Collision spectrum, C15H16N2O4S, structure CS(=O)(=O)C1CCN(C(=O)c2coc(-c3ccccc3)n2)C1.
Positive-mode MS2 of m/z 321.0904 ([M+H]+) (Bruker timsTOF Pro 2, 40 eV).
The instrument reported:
    89.0393 (0.06)
    116.0500 (1.00) (C8H6N+)
    144.0450 (0.47) (C9H6NO+)
    172.0398 (0.86) (C10H6NO2+)
    190.0504 (0.05)
Collision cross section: 170.2
